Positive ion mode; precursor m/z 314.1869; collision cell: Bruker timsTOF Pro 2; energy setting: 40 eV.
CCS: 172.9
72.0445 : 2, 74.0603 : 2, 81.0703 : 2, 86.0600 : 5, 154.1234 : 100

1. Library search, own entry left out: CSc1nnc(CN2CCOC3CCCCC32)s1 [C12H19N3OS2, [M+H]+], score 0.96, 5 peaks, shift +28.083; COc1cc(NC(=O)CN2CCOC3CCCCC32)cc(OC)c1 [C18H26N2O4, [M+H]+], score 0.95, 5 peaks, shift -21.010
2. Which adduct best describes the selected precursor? [M+H]+
3. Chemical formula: C18H23N3O2
4. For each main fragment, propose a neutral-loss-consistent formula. 154.1234 C9H16NO+, 86.0600 C4H8NO+
5. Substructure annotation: tertiary amine, benzene ring, morpholine
6. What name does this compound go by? 4-[(3-benzyl-1,2,4-oxadiazol-5-yl)methyl]-octahydro-2H-1,4-benzoxazine
7. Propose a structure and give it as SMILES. C1CCC2OCCN(Cc3nc(Cc4ccccc4)no3)C2C1
